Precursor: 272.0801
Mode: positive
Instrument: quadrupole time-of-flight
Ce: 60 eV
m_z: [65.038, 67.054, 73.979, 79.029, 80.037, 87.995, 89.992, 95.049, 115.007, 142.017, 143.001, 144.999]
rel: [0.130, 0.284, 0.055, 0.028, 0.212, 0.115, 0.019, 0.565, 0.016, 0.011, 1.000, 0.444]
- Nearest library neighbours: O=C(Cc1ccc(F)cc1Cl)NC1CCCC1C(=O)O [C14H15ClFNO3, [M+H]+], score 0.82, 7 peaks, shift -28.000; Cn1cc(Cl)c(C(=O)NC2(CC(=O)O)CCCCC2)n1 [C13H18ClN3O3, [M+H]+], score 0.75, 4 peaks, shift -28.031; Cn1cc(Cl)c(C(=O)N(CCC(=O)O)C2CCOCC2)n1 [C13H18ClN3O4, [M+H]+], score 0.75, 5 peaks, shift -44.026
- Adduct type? [M+H]+
- Possible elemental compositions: C11H14ClN3O3 (+1.7 ppm), C9H13N5O3S (-4.0 ppm), C7H12F3N5OS (+5.0 ppm); 25 CHNOPSFCl formulas within 10 ppm
- Anyone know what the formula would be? C11H14ClN3O3
- What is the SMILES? Cn1cc(Cl)c(C(=O)NC2CCCC2C(=O)O)n1
